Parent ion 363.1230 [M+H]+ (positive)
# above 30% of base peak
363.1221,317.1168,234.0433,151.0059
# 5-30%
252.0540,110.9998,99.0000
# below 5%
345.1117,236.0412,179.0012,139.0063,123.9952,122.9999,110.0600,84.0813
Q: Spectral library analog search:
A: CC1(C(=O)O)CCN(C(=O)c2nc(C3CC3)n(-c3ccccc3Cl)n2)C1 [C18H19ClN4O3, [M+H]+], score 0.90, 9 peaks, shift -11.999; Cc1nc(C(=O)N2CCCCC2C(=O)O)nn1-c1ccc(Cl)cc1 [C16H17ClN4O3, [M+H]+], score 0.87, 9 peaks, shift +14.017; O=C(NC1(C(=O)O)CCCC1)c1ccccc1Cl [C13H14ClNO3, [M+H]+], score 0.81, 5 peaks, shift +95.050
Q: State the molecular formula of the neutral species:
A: C17H19ClN4O3
Q: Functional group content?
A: carboxylic acid, amide, benzene ring, piperidine, aryl chloride
Q: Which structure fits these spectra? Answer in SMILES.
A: CCc1nc(C(=O)N2CCCCC2C(=O)O)nn1-c1ccccc1Cl
Q: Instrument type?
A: Bruker timsTOF Pro 2
Q: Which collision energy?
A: stepped 20/40/60 eV
Q: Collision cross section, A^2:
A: 183.8
